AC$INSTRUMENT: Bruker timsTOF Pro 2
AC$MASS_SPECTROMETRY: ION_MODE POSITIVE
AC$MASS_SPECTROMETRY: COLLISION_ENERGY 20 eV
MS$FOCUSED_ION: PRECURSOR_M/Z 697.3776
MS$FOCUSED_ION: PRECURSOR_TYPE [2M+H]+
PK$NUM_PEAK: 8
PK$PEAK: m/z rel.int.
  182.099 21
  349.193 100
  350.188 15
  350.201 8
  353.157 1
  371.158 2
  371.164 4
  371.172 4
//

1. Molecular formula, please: C19H25FN2O3
2. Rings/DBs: 8
